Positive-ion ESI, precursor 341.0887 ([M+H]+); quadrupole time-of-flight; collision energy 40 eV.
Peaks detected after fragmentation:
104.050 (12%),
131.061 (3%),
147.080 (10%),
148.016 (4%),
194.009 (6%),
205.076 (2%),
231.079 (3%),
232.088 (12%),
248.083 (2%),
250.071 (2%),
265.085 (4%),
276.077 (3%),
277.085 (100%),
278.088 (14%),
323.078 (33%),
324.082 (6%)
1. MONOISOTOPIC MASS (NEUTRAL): 340.0808
2. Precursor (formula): C16H13N4O5+
3. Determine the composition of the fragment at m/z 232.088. C15H10N3+
4. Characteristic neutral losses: H2O (water) to 323.078
5. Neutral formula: C16H12N4O5
6. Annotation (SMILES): Cc1ccc(NC(=O)c2cc(C(=O)O)cc([N+](=O)[O-])c2)c2[nH]ncc12
